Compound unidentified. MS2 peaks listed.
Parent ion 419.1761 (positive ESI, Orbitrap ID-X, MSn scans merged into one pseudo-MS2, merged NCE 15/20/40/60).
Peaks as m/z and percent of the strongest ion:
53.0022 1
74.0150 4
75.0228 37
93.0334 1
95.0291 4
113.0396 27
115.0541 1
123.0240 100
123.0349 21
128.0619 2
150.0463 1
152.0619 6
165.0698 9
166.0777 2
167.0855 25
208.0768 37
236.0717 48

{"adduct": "[M+H]+", "formula": "C25H23FN2O3", "smiles": "O=C(NCc1ccc(-c2ccccc2)cc1)C1CC(O)CN1C(=O)c1ccc(F)cc1"}
